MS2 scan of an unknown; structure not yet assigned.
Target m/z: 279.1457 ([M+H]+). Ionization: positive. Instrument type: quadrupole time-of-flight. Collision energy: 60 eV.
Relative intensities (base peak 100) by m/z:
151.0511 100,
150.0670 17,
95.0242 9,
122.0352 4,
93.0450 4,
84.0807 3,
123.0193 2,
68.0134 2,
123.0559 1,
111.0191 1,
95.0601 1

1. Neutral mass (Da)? 278.1379
2. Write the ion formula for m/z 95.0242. C4H3N2O+
3. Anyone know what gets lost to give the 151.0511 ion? C6H12N2O
4. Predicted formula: C13H18N4O3
5. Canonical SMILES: CC1C(=O)NCCCN1C(=O)c1cc2n(n1)CCCO2
6. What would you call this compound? (3S)-3-methyl-4-{5H,6H,7H-pyrazolo[3,2-b][1,3]oxazine-2-carbonyl}-1,4-diazepan-2-one
